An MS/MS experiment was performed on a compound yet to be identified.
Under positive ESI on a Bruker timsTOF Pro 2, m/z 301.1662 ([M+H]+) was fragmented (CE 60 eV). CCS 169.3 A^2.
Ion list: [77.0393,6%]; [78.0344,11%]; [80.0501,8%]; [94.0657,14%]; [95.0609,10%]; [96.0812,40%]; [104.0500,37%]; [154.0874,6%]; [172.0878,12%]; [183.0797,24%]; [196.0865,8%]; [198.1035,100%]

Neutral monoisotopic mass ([M+H]+): 301.1662 - 1.0073 = 300.1589 Da
Against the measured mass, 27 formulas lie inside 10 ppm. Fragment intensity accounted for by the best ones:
C16H20N4O2 +1.0 ppm, 100%
C14H25N2O3P -4.5 ppm, 91%
C9H17FN10O +6.1 ppm, 100%
C12H16N10 +9.9 ppm, 98%
Coverage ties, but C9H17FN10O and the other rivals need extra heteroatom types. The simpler C16H20N4O2 is right (+1.0 ppm; RDBE 9).
Fragment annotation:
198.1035 C12H12N3+, loss of C4H9NO2
196.0865 C12H10N3+, loss of C4H11NO2
172.0878 C10H10N3+, loss of C6H11NO2
154.0874 C8H12NO2+, loss of C8H9N3
96.0812 C6H10N+, loss of C10H11N3O2
94.0657 C6H8N+, loss of C10H13N3O2
80.0501 C5H6N+, loss of C11H15N3O2
78.0344 C5H4N+, loss of C11H17N3O2
77.0393 C6H5+, loss of C10H16N4O2; phenyl
It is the C16H20N4O2 compound drawn as C1CN(CCC(=O)O)CCC1c1nc(-c2ccccc2)n[nH]1.
